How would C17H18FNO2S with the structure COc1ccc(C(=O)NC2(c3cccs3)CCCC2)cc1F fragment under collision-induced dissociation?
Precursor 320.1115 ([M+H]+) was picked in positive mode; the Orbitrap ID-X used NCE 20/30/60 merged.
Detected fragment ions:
M/Z	Relative intensity	Annotation
44.0129	3	CH2NO+
67.0539	20	C5H7+
97.0103	62	C5H5S+
112.0312	3
127.0551	5	C7H8FO+
151.0573	100	C9H11S+
153.0343	7	C8H6FO2+
170.0611	36	C8H9FNO2+
